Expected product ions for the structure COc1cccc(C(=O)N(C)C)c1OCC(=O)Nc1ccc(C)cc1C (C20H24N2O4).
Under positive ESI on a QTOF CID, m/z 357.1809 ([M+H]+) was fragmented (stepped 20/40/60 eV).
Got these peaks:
large [above 30% of base peak]:
134.0972 [C9H12N+],151.0399 [C8H7O3+],284.1293 [C17H18NO3+],312.1237 [C18H18NO4+],357.1814 [C20H25N2O4+]
medium [5-30%]:
105.0707 [C8H9+],208.0977 [C11H14NO3+],236.0926 [C12H14NO4+]
CCS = 182.3
